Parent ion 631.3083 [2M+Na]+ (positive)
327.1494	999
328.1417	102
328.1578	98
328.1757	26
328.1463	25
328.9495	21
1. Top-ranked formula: C17H21FN2O2
2. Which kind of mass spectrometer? Bruker timsTOF Pro 2
3. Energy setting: 40 eV
4. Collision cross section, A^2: 248.9
